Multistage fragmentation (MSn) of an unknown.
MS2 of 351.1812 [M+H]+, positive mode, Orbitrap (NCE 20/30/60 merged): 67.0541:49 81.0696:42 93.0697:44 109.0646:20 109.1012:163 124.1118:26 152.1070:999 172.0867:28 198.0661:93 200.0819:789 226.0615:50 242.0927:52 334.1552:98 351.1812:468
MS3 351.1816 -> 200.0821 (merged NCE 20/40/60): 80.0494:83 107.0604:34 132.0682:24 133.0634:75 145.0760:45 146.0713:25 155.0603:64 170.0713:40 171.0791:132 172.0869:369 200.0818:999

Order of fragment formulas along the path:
C20H23N4O2+ -(C9H13NO)-> C11H10N3O+
{"formula": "C20H22N4O2", "smiles": "O=C(CC1CC2CCC(C1)N2)Nc1ccc2nc(-c3ccco3)[nH]c2c1"}
